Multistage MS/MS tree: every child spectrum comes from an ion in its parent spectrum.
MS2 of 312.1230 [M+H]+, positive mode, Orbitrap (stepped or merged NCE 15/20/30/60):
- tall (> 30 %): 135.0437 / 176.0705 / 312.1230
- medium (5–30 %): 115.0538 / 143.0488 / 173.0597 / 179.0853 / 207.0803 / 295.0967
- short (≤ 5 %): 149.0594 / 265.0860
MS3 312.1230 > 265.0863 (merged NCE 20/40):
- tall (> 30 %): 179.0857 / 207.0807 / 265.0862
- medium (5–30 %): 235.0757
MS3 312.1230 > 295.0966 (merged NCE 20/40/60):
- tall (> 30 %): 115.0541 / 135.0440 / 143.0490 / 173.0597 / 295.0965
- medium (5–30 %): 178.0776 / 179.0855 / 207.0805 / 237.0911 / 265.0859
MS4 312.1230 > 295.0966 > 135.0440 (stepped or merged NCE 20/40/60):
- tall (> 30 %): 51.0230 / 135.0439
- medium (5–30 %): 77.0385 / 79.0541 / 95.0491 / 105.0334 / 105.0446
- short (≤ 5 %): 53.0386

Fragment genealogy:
C18H18NO4+ -(CH5NO)-> C17H13O3+
C18H18NO4+ -(H3N)-> C18H15O4+ -(C10H8O2)-> C8H7O2+
1. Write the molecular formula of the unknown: C18H17NO4
2. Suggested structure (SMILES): c1c2c(cc3c1OCO3)C(Cc1ccc3c(c1)OCO3)NCC2
